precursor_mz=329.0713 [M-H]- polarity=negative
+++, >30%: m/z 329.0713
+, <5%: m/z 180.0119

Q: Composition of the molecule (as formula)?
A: C15H14N4O3S
Q: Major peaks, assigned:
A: 180.0119 C8H6NO2S-
Q: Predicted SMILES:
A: COC(=O)c1cc2[nH]c(C(=O)N3Cc4cnn(C)c4C3)cc2s1
Q: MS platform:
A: Orbitrap ID-X
Q: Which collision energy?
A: NCE 20%
